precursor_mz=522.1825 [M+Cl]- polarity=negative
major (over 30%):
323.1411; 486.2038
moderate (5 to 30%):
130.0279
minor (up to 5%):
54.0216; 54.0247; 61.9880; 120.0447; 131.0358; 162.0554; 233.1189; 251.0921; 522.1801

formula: C26H26FN7O2
fragments: 486.2038 C26H25FN7O2-; 131.0358 C6H3N4-
class: Organoheterocyclic compounds > Diazinanes > Piperazines
smiles: C=CC(=O)Nc1cccc(Oc2nc(Nc3ccc(N4CCN(C)CC4)c(F)c3)nc3[nH]ccc23)c1
name: Avitinib
instrument: Orbitrap ID-X
collision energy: NCE 15/20/60 merged
